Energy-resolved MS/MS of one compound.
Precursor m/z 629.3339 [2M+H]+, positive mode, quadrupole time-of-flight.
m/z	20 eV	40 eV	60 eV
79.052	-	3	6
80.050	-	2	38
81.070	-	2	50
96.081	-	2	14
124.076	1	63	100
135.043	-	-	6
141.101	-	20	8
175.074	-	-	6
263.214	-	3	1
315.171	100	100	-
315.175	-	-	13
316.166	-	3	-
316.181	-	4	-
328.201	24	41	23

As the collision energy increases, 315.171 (C18H23N2O3+) gives way to 124.076 (C7H10NO+) as the dominant ion.
Based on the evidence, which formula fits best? C18H22N2O3
Top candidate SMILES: N1(C(=O)NCC2(c3ccc4c(c3)OCO4)CC2)CC2CCC1C2
